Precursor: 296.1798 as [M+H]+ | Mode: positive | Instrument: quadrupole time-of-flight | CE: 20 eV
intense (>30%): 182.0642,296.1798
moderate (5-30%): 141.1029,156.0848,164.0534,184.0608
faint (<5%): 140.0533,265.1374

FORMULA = C15H25N3OS
FRAGMENTS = 182.0642 C9H12NOS+; 164.0534 C9H10NS+; 141.1029 C7H13N2O+
SMILES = CNCC1CCN(C(=O)c2sc(C)nc2CC(C)C)C1
